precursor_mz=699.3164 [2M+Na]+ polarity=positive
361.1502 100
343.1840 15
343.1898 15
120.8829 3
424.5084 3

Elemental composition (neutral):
C20H22N2O3
MS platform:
Bruker timsTOF Pro 2
Which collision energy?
40 eV
CCS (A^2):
249.0
